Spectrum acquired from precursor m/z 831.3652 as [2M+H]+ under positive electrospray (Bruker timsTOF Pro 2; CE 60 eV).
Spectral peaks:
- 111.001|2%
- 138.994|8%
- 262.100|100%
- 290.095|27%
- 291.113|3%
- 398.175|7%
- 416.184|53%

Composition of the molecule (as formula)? C21H26ClN5O2. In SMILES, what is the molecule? C1CCCC2C1CC(C(=O)NCc1nncn1CC)N2C(=O)c1cccc(Cl)c1.
